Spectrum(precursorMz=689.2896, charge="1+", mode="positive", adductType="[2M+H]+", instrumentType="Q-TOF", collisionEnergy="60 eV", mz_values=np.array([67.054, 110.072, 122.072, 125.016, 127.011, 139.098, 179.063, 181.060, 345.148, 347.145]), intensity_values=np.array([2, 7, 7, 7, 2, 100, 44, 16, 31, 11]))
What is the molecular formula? C18H21ClN4O. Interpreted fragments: 345.148 C18H22ClN4O+; 179.063 C11H12Cl+; 139.098 C6H11N4+. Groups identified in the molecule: amide; benzene ring; aryl chloride. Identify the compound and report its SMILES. c1c(Cl)cccc1C1(C(=O)NCc2nncn2C2CC2)CCCC1.
